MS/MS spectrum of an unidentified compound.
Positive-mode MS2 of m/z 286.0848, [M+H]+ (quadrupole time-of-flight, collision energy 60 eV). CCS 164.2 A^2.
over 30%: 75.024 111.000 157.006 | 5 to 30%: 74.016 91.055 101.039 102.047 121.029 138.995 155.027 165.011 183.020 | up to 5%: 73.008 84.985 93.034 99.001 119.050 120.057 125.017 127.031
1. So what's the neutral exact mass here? 285.0768
2. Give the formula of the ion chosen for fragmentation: C13H17ClNO4+
3. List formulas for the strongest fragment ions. 165.011 C9H6ClO+, 157.006 C7H6ClO2+, 111.000 C6H4Cl+, 91.055 C7H7+, 75.024 C6H3+
4. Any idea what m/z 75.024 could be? C6H3+
5. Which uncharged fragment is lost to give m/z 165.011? C4H11NO3
6. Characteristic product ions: 91.055 = benzyl/tropylium
7. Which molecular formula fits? C13H16ClNO4
8. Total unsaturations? 6
9. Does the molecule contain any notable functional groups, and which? carboxylic acid, tertiary amine, benzene ring, aryl chloride
10. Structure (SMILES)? CC(C(=O)O)N(C)Cc1cc(Cl)c2c(c1)OCCO2
